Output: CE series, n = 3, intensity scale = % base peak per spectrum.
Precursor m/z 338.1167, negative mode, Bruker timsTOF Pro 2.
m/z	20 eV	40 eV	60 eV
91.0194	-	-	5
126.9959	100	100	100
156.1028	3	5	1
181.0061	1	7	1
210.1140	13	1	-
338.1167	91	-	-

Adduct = [M-H]-
Fragments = 210.1140 C11H16NO3-, 126.9959 C6H4ClO-
Formula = C17H22ClNO4
Smiles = CC(Oc1ccccc1Cl)C(=O)N1CCCC(CCC(=O)O)C1
Name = 3-{1-[2-(2-chlorophenoxy)propanoyl]piperidin-3-yl}propanoic acid
